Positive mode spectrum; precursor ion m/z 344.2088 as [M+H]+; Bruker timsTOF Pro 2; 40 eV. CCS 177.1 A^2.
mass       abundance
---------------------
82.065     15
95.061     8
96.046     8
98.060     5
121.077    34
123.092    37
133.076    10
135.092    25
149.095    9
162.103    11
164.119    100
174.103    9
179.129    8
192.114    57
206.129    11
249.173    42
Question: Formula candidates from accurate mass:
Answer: C18H25N5O2 (+2.0 ppm), C16H30N3O3P (-2.8 ppm), C15H31F2NO3S (+6.6 ppm), C12H30ClN5O4 (+8.4 ppm); 29 CHNOPSFCl formulas within 10 ppm
Question: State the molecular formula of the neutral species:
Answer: C18H25N5O2
Question: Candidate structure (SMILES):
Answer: CN1CC(NC(=O)CCCOc2cccnc2)C(c2cncn2C)C1
